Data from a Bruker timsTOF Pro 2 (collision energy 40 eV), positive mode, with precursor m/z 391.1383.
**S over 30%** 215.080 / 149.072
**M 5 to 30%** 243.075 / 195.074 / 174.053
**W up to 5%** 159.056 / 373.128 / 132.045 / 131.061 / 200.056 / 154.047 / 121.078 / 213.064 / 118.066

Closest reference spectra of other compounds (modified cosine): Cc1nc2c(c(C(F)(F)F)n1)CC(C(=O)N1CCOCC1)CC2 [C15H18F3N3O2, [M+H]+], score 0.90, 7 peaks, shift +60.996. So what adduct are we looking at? [M+H]+. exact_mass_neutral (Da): 390.1304. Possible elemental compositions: C19H17F3N4O2 (+1.7 ppm), C15H31ClO5S2 (+2.3 ppm), C17H22F3N2O3P (-2.5 ppm), C19H26ClF2O2P (-4.3 ppm), C9H21F3N10S2 (-8.7 ppm); 146 CHNOPSFCl formulas within 10 ppm. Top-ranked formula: C19H17F3N4O2. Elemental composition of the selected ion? C19H18F3N4O2+. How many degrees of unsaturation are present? 12. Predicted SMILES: Cc1nc2c(c(C(F)(F)F)n1)CC(C(=O)Nc1cccc3c1C(=O)NC3)CC2.
